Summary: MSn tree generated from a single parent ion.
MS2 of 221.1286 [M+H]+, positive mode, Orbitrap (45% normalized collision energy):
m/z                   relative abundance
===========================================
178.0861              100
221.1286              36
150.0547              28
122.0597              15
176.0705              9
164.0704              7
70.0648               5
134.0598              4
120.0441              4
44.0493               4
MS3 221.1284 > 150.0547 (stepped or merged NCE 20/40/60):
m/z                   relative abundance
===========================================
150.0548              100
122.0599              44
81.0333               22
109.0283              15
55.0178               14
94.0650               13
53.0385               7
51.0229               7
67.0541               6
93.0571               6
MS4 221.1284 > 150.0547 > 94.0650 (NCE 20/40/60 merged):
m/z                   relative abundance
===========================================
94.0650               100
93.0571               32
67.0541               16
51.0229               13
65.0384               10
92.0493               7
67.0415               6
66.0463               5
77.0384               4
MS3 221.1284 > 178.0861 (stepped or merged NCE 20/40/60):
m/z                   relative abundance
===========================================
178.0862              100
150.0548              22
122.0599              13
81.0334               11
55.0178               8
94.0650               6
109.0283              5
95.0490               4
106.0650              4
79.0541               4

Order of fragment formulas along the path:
C12H17N2O2+ -(C4H9N)-> C8H8NO2+ -(C2O2)-> C6H8N+
C12H17N2O2+ -(C2H5N)-> C10H12NO2+
Q: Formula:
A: C12H16N2O2
Q: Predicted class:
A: Organoheterocyclic compounds > Diazinanes > Piperazines
Q: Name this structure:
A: Eltoprazine
Q: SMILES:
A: c1cc2c(c(N3CCNCC3)c1)OCCO2
